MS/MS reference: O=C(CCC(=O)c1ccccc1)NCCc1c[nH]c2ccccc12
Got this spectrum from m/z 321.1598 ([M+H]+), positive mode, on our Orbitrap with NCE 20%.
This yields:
major (>30%): m/z 144.0812 [C10H10N+] 161.0603 [C10H9O2+]
moderate (5-30%): m/z 161.1079 [C10H13N2+] 321.1608 [C20H21N2O2+]
